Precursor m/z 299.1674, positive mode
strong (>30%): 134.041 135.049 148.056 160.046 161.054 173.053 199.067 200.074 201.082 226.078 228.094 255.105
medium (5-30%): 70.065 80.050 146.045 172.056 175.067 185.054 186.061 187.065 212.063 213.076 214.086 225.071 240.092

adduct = [M+H]+
formula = C17H19FN4
fragments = 255.105 C14H12FN4+; 240.092 C14H11FN3+; 228.094 C13H11FN3+; 226.078 C13H9FN3+; 225.071 C13H8FN3+
smiles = CCc1nn2c(N(C)C)cc(C)nc2c1-c1ccc(F)cc1
instrument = Bruker timsTOF Pro 2
collision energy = 60 eV
ccs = 173.2
